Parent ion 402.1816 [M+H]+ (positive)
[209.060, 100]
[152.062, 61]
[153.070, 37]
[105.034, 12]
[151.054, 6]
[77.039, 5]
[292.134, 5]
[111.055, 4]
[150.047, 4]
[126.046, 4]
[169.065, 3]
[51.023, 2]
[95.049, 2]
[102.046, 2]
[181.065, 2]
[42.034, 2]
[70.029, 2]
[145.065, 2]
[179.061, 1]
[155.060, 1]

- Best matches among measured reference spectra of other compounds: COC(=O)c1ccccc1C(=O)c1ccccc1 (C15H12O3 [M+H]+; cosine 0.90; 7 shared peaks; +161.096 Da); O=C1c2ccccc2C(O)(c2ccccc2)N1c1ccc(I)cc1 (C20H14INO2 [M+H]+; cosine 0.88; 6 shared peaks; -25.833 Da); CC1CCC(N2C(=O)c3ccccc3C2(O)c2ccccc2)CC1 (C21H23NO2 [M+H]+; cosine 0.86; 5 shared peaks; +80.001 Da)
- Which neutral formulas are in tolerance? C16H25ClFN7O2 (+0.2 ppm), C18H28ClF4NO2 (-0.4 ppm), C24H23N3O3 (+1.0 ppm), C11H25ClF5N7O (+3.5 ppm), C18H25F2N3O5 (-4.7 ppm); 52 CHNOPSFCl formulas within 5 ppm
- Molecular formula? C24H23N3O3
- Product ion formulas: 292.134 C19H18NO2+, 209.060 C14H9O2+, 153.070 C12H9+, 152.062 C12H8+, 151.054 C12H7+, 111.055 C5H7N2O+, 105.034 C7H5O+, 77.039 C6H5+
- Double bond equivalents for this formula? 15
- Predicted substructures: amide; ketone; benzene ring; piperidine; pyrimidine
- Structural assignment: Cc1nccc(OC2CCN(C(=O)c3ccccc3C(=O)c3ccccc3)CC2)n1
- Instrument: Orbitrap ID-X, MSn scans merged into one pseudo-MS2
- Energy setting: NCE 15/20/40/60 merged
